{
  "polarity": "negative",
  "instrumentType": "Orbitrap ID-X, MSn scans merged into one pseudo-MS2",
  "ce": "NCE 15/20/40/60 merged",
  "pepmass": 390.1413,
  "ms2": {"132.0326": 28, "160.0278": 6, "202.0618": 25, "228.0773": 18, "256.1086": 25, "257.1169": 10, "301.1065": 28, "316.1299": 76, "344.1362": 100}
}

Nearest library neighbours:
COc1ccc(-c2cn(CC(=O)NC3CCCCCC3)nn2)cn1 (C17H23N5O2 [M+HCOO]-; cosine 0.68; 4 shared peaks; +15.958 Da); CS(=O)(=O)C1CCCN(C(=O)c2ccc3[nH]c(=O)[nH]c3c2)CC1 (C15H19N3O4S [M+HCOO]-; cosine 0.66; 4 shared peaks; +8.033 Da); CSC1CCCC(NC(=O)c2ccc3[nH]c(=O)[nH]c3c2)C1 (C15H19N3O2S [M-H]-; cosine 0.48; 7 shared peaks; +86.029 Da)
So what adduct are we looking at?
[M+HCOO]-
Molecular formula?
C16H19N5O4
What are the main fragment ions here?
344.1362 C16H18N5O4-
Q: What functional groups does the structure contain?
carboxylic acid, amide, methoxy, benzene ring
Assigned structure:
COc1ccc(C(=O)NC2CCC(C(=O)O)CC2)cc1-n1cnnn1
